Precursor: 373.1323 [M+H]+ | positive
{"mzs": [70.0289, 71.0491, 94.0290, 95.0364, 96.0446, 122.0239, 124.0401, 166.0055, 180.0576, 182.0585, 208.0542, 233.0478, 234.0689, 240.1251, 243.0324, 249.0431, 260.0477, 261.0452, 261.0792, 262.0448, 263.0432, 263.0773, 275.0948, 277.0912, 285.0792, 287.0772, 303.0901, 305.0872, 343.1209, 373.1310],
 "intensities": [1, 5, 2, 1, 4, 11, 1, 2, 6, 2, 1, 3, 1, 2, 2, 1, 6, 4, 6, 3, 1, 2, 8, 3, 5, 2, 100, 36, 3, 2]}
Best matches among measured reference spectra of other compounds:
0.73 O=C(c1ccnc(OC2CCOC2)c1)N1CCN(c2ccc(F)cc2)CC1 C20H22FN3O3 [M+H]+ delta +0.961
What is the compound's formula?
C20H21ClN2O3
What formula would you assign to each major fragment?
303.0901 C16H16ClN2O2+; 285.0792 C16H14ClN2O+; 275.0948 C15H16ClN2O+; 261.0792 C14H14ClN2O+; 180.0576 C10H11ClN+; 122.0239 C6H4NO2+; 96.0446 C5H6NO+; 71.0491 C4H7O+
What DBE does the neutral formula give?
11
Structure, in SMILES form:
O=C(c1ccnc(OC2CCOC2)c1)N1CCCCc2c(Cl)cccc21
Compound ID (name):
6-chloro-1-[2-(oxolan-3-yloxy)pyridine-4-carbonyl]-2,3,4,5-tetrahydro-1H-1-benzazepine
MS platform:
Bruker timsTOF Pro 2
Energy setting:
40 eV
Collision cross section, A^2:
187.3
